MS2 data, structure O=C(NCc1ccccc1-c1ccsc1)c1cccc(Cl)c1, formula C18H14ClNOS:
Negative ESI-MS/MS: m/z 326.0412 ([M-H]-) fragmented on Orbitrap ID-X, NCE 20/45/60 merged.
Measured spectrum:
strong (>30%): 326.0399 [C18H13ClNOS-]
medium (5-30%): 41.9980 [CNO-] 154.0057 [C7H5ClNO-] 186.0371 [C11H8NS-] 214.0323 [C12H8NOS-]
